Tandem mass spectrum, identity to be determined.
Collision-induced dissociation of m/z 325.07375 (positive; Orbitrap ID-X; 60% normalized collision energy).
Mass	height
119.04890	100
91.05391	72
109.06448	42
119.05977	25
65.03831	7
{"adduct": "[M+H]+", "formula": "C18H13ClN2O2", "smiles": "Cc1ccc(C(=O)Oc2cc(Cl)nnc2-c2ccccc2)cc1"}
